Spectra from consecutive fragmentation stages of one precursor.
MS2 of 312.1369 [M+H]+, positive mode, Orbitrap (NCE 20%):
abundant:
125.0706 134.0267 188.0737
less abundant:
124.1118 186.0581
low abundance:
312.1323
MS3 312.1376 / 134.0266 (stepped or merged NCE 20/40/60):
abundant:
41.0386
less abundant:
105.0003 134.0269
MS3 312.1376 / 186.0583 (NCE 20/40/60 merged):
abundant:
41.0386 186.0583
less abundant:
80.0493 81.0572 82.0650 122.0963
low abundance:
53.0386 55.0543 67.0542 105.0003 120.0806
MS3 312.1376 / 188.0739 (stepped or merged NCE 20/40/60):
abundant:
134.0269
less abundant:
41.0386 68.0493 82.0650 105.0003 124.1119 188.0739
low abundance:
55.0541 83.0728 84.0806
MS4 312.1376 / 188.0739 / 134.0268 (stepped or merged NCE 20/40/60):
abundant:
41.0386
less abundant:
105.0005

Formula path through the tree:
C14H22N3O3S+, minus C10H14N2O gives C4H8NO2S+
C14H22N3O3S+, minus C6H10N2O gives C8H12NO2S+
C14H22N3O3S+, minus C6H8N2O gives C8H14NO2S+, minus C4H6 gives C4H8NO2S+
Q: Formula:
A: C14H21N3O3S
Q: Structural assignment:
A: CCc1cnc(OC2CCN(S(=O)(=O)C3CC3)CC2)nc1
